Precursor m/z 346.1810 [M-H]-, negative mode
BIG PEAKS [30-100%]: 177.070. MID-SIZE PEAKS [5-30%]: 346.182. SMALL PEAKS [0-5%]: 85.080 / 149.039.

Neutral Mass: 347.1879
Formula: C15H29N3O4S
Precursor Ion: C15H28N3O4S-
Groups: sulfonamide; urea; piperazine
Smiles: CCS(=O)(=O)N1CCN(C(=O)NC2CC(C)(C)OC2(C)C)CC1
Instrument: Bruker timsTOF Pro 2
Collision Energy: 20 eV
Ccs: 185.5
